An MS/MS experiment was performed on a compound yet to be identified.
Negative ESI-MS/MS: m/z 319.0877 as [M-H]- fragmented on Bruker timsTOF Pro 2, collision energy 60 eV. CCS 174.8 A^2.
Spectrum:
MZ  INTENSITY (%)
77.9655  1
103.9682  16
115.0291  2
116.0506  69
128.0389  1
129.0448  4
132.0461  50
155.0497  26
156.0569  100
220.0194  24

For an [M-H]- ion, the uncharged species has mass 319.0877 + 1.0073 = 320.0950 Da.
Accurate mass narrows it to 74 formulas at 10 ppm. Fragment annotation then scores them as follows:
C14H13F5N2O +0.5 ppm, 94%
C14H14ClFN6 -0.9 ppm, 94%
C14H16N4O3S +2.1 ppm, 100%
C12H21N2O4PS -3.1 ppm, 100%
C13H21ClN2O3S -3.6 ppm, 98%
Rather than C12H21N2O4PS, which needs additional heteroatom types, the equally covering C14H16N4O3S is selected (+2.1 ppm, RDBE 9).
Consistent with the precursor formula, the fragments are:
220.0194 C9H6N3O2S-, loss of C5H9NO
116.0506 C8H6N-, loss of C6H9N3O3S
ID: Cc1cccc(S(=O)(=O)Nc2nnc(CC(C)C)o2)c1C#N  FORMULA: C14H16N4O3S
